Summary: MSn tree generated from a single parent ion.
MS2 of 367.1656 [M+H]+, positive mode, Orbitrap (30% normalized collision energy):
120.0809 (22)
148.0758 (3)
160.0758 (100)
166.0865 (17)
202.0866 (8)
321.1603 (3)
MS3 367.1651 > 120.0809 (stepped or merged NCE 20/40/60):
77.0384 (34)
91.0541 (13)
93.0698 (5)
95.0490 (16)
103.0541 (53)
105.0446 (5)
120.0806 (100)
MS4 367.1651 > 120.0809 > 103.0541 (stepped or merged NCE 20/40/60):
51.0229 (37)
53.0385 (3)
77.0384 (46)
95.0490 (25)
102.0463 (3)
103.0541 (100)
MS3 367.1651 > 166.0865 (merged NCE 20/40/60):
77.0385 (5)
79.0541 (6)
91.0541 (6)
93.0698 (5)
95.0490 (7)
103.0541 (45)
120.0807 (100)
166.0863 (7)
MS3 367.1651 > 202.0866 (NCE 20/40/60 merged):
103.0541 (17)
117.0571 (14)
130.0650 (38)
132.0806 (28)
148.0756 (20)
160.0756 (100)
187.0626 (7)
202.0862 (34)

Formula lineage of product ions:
C21H23N2O4+ -(C13H13NO4)-> C8H10N+ -(H3N)-> C8H7+
C21H23N2O4+ -(C12H11NO2)-> C9H12NO2+
C21H23N2O4+ -(C9H11NO2)-> C12H12NO2+
- What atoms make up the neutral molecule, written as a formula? C21H22N2O4
- State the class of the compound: Amino acids, peptides, and analogues
- Structure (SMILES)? COc1cccc2ccn(CCC(=O)NC(Cc3ccccc3)C(=O)O)c12
- Record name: EiM08-13459
